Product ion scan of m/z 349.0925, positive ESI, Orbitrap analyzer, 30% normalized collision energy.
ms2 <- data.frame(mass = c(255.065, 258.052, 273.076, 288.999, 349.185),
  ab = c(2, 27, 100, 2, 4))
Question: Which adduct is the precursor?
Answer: [M+H]+
Question: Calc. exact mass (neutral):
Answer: 348.0845
Question: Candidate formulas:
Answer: C9H22FN4O3PS2 (-0.8 ppm), C17H16O8 (+2.0 ppm), C15H18F2O5S (+2.7 ppm), C13H20F4O2S2 (+3.3 ppm), C11H12N10O2S (-3.8 ppm); 54 CHNOPSFCl formulas within 5 ppm
Question: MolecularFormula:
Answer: C17H16O8
Question: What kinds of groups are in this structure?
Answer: carboxylic acid, ester, phenol, methoxy, benzene ring
Question: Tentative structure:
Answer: COC(=O)c1c(O)cc(C)cc1Oc1c(OC)cc(O)cc1C(=O)O
